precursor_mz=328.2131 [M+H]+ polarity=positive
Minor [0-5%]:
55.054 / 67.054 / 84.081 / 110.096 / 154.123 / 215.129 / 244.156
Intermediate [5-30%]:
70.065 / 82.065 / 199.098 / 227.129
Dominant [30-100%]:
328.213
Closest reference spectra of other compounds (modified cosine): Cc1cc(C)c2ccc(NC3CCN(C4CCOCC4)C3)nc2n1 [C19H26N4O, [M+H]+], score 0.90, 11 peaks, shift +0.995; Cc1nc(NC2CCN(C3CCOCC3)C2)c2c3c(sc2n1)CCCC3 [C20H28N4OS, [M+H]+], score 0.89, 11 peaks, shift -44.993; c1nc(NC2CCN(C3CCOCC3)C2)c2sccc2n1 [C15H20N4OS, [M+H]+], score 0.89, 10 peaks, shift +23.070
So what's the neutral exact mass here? 327.2059
Formula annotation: C18H25N5O
Identify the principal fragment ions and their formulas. 227.129 C13H15N4+; 199.098 C11H11N4+; 70.065 C4H8N+
Translate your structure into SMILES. c1cn2nc(C3CC3)cc2c(NC2CCN(C3CCOCC3)C2)n1
Instrument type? Orbitrap ID-X
CE: merged NCE 20/45/60
